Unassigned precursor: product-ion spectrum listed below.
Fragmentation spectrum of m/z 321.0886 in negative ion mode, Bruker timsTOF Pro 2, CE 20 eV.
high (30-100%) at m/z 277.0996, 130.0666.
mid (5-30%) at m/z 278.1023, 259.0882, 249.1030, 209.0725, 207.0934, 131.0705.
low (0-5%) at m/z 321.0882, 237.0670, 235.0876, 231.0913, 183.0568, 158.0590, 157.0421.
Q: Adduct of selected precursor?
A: [M-H]-
Q: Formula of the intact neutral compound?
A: C18H14N2O4
Q: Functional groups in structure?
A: carboxylic acid, amide, aniline nitrogen, benzene ring, furan
Q: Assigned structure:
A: O=C(O)c1coc(C(=O)Nc2ccccc2Nc2ccccc2)c1
